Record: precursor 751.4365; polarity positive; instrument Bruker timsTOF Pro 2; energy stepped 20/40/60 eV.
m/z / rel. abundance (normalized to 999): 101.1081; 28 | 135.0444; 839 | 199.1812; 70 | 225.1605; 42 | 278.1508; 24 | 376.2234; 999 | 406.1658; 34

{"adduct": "[2M+H]+", "formula": "C20H29N3O4", "smiles": "C1CC(NC(=O)NCc2ccc3c(c2)OCO3)CCN1C(=O)C(CC)CC"}
